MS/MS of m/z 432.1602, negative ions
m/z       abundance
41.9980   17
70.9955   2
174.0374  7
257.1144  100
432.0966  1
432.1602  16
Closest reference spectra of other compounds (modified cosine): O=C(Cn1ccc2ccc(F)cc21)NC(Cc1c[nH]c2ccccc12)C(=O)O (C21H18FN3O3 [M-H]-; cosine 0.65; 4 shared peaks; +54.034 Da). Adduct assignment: [M-H]-. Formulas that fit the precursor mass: C14H27N9O3S2 (-0.8 ppm), C22H23N7OS (-2.3 ppm), C16H34Cl2N3O4P (+2.5 ppm), C22H28FN3OS2 (+3.9 ppm), C12H26F3N9OS2 (+4.8 ppm); 79 CHNOPSFCl formulas within 5 ppm. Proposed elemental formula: C22H23N7OS. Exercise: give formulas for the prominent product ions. 257.1144 C12H13N6O-, 174.0374 C10H8NS-, 41.9980 CNO-. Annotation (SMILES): Cc1cc(C)n(-c2cc(NCCNC(=O)c3sc(-c4ccccc4)nc3C)ncn2)n1. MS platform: Orbitrap ID-X. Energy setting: NCE 20.
